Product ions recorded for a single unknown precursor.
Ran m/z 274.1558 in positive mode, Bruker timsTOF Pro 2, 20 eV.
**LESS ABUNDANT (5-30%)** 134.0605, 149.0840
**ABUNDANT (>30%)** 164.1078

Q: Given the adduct [M+H]+, what is the neutral mass? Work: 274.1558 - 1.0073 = 273.1485 Da.
Mass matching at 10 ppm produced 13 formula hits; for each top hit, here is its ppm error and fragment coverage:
C8H19N9S +0.4 ppm, 100%
C15H19N3O2 +2.9 ppm, 100%
C10H20ClN7 +6.0 ppm, 100%
The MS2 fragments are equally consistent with C15H19N3O2 and with C8H19N9S; C15H19N3O2 is the formula (+2.9 ppm, RDBE 8).
Diagnostic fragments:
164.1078 C10H14NO+, loss of C5H6N2O
149.0840 C9H11NO+, loss of C6H9N2O
134.0605 C8H8NO+, loss of C7H12N2O
Output: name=N-[(5-cyclopropyl-1,2,4-oxadiazol-3-yl)methyl]-2-ethoxy-N-methylaniline; formula=C15H19N3O2; smiles=CCOc1ccccc1N(C)Cc1noc(C2CC2)n1
